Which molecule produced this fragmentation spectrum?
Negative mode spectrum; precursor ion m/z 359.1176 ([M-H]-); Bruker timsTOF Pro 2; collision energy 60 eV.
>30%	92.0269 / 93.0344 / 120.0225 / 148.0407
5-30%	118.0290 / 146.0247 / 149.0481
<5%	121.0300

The [M-H]- assignment implies a neutral mass of 359.1176 + 1.0073 = 360.1249 Da.
Formula: C19H21ClN2O3, +2.2 ppm, RDBE 10 (one of 100 candidates at 10 ppm).
Proposed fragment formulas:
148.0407 C8H6NO2-, loss of C11H14ClNO
146.0247 C8H4NO2-, loss of C11H16ClNO
121.0300 C7H5O2-, loss of C12H15ClN2O
118.0290 C7H4NO-, loss of C12H16ClNO2
93.0344 C6H5O-, loss of C13H15ClN2O2
Assigned: N-[(1R)-1-(3-chlorophenyl)ethyl]-2-[(4-ethoxyphenyl)formamido]acetamide / C19H21ClN2O3 / CCOc1ccc(C(=O)NCC(=O)NC(C)c2cccc(Cl)c2)cc1
